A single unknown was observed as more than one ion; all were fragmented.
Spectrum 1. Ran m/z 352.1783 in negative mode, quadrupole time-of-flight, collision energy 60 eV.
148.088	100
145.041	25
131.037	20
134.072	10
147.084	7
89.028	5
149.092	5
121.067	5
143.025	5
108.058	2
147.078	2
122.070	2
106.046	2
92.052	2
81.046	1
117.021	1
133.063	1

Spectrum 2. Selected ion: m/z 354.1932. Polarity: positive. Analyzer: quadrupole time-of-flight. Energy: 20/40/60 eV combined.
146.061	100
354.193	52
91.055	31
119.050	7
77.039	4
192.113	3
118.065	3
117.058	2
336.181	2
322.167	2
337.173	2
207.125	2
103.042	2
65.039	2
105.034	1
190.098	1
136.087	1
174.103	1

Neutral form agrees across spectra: 353.1856 from 352.1783 as [M-H]-, 353.1859 from 354.1932 as [M+H]+.
Formula: C19H23N5O2
Fragments: from the [M-H]- precursor, 148.088 C8H10N3-; 145.041 C8H5N2O-; 134.072 C7H8N3-; 121.067 C8H9O-; 89.028 C6H3N-
Smiles: c1(C#N)cc(CNCC2CCC(c3nc(C4CC4)n[nH]3)O2)ccc1OC
